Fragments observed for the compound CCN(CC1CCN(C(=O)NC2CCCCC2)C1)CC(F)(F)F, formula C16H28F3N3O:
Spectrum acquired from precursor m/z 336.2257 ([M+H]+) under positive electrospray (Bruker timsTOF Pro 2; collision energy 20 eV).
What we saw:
[336.226]=100  [211.142]=91  [237.121]=29  [140.069]=7  [84.081]=6  [209.165]=5  [254.147]=4
Ion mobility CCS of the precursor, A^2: 175.7
